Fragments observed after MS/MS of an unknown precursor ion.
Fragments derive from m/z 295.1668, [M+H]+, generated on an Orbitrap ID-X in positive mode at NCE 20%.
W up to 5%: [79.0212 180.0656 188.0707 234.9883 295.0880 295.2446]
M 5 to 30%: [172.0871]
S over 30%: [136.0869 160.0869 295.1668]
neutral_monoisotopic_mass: 294.1593
Best-matching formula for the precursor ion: C16H19N6+
m/z 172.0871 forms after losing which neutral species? C6H9N3
Chemical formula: C16H18N6
Calculate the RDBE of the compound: 11
Output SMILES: Cc1cc(NCc2nnc(-c3ccccc3)n2C)nc(C)n1
